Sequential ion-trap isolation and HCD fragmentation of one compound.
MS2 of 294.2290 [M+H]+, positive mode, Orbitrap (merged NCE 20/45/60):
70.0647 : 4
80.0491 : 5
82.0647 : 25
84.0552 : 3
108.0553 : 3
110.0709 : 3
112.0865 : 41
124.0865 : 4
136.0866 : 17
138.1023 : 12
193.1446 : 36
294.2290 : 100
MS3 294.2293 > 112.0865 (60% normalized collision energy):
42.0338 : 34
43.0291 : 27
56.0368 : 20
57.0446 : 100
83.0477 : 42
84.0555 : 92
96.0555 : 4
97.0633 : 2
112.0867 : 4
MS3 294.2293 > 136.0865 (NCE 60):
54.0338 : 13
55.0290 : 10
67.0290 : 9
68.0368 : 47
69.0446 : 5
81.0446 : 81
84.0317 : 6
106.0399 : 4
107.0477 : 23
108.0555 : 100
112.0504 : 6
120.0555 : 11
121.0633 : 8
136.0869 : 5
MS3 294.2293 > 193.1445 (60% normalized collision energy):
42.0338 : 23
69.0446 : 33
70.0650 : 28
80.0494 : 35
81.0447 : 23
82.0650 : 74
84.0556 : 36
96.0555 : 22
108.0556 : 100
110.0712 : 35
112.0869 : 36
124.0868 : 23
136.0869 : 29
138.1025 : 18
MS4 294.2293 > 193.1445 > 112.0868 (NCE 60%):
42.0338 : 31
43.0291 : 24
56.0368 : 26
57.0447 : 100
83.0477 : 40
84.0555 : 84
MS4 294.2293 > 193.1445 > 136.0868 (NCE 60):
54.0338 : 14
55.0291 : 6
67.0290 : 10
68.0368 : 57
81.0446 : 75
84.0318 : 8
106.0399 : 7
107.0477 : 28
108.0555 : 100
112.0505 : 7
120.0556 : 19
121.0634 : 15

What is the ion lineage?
C15H28N5O+ -(C10H18N2O)-> C5H10N3+
C15H28N5O+ -(C8H18N2O)-> C7H10N3+
C15H28N5O+ -(C5H11NO)-> C10H17N4+ -(C5H7N)-> C5H10N3+
C15H28N5O+ -(C5H11NO)-> C10H17N4+ -(C3H7N)-> C7H10N3+
- Top-ranked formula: C15H27N5O
- Tentative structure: CCN(CC)C(=O)CN1CCN(c2nccn2CC)CC1
